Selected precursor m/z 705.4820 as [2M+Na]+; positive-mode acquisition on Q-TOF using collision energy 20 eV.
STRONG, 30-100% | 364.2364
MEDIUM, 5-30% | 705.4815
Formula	C21H31N3O
Fragments	364.2364 C21H31N3NaO+
